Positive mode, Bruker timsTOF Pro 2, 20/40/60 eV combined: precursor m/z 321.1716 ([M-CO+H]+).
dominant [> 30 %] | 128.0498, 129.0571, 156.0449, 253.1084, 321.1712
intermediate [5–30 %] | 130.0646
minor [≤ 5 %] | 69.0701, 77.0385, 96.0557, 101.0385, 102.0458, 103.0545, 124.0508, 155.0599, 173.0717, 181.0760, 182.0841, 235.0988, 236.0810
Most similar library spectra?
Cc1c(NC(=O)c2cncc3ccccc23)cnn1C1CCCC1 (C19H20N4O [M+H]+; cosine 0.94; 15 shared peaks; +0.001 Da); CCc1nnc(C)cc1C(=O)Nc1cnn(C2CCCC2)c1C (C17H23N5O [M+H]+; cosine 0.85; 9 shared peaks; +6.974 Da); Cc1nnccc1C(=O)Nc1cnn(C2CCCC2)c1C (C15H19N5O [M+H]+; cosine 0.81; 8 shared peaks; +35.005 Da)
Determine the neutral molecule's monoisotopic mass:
348.1586
Proposed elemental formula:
C20H20N4O2
Moieties:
amide; alcohol; benzene ring; pyrrolidine
Best-matching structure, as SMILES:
O=C(c1cccc(-n2cncn2)c1)N1CCC(CO)(c2ccccc2)C1
